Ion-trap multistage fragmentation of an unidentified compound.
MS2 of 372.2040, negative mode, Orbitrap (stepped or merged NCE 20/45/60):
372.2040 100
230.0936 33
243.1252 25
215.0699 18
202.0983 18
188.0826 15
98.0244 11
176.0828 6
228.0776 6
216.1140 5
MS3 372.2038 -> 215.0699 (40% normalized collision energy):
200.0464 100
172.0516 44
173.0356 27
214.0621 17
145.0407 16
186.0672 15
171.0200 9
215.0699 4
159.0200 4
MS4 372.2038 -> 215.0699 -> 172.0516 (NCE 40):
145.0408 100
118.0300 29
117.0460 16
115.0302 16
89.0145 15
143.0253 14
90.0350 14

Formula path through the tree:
C19H26N5O3- -(C8H17N2O)-> C11H9N3O2- -(C2H3O)-> C9H6N3O-
Ionized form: [M-H]-. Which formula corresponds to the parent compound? C19H27N5O3. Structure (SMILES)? Cc1nn(C)c2[nH]c(=O)c(CCC(=O)NCC(=O)N3CCCCC3)c(C)c12.
